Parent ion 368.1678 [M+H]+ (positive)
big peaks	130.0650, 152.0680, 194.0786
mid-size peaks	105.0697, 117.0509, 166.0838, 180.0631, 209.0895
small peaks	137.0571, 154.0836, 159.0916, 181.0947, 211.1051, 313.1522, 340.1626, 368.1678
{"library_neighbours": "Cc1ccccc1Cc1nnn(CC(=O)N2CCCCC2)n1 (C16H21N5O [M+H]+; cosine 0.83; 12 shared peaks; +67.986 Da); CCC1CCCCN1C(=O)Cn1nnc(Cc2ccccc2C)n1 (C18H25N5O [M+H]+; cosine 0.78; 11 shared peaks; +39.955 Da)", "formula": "C17H20F3N5O", "groups": "amide; benzene ring; piperidine; trifluoromethyl", "smiles": "Cc1ccc(Cc2nnn(CC(=O)N3CCCC(C(F)(F)F)C3)n2)cc1", "instrument": "Orbitrap ID-X", "collision_energy": "NCE 30"}
